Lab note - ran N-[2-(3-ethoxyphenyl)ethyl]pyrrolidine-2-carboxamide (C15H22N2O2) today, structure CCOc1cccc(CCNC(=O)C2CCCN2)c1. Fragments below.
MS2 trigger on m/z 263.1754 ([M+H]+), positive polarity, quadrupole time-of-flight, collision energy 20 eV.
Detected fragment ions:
70.066 34 C4H8N+
121.065 4 C8H9O+
149.097 26 C10H13O+
166.123 56 C10H16NO+
263.176 100 C15H23N2O2+
